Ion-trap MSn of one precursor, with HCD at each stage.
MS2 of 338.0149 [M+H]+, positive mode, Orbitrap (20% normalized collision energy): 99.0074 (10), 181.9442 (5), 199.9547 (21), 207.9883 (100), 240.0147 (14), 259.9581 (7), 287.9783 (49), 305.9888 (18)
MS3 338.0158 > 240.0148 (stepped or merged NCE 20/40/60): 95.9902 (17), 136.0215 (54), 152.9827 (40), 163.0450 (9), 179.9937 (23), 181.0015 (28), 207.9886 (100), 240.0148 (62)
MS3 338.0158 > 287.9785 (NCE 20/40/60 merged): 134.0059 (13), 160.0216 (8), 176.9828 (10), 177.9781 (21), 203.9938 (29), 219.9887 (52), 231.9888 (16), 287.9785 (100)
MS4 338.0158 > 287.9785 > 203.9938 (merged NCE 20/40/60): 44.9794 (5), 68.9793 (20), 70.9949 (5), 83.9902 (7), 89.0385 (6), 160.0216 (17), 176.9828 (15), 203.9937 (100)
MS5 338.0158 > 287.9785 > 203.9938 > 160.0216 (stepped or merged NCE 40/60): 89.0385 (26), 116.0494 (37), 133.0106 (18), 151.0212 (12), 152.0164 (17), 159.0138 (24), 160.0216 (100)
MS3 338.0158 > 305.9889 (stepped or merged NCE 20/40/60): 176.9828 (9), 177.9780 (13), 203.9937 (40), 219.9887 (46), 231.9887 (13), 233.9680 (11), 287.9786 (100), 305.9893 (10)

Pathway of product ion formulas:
C14H12NO5S2+ -(C4H2O3)-> C10H10NO2S2+
C14H12NO5S2+ -(CH6O2)-> C13H6NO3S2+ -(C3O3)-> C10H6NS2+ -(CS)-> C9H6NS+
C14H12NO5S2+ -(CH4O)-> C13H8NO4S2+
1. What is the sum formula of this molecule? C14H11NO5S2
2. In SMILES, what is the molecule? COC(=O)c1sc(-c2cccs2)cc1NC(=O)C=CC(=O)O
